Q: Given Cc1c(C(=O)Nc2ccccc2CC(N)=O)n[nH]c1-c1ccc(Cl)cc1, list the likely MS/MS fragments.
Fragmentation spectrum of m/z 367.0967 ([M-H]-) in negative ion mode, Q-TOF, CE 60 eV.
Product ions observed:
strong (>30%): 132.0455 [C8H6NO-]
medium (5-30%): 306.0807 [C18H13ClN3-] 263.0505 191.0384 [C10H8ClN2-]
weak (<5%): 135.9949 116.0503 [C8H6N-]
CCS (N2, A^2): 190.4
